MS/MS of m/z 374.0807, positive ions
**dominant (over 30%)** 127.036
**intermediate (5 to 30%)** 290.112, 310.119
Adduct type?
[M+H]+
Formula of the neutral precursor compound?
C15H17F2N3O2S2
What's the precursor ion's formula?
C15H18F2N3O2S2+
Structure, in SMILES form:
O=S(=O)(Cc1ccc(F)cc1F)Nc1nnc(CC2CCCC2)s1
Instrument:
Bruker timsTOF Pro 2
Collision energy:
40 eV
Collision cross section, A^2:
178.2
